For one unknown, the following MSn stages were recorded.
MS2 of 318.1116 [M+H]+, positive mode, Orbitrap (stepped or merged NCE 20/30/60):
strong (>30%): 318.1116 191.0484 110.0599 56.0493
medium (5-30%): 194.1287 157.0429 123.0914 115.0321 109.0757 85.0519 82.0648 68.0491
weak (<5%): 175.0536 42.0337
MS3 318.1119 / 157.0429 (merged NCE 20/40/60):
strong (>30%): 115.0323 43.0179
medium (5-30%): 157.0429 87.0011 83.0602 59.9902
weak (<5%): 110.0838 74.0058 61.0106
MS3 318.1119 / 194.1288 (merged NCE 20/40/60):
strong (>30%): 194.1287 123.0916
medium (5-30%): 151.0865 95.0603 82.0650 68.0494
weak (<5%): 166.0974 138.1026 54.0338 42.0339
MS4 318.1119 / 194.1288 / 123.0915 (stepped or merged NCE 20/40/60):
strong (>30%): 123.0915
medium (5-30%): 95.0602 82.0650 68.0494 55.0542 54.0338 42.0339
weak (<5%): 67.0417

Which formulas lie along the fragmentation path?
C12H20N3O5S+, minus C6H11NO4 gives C6H9N2OS+
Which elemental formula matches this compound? C12H19N3O5S. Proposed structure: CCn1cc(S(=O)(=O)N2CCOC(CC(=O)O)C2)nc1C.
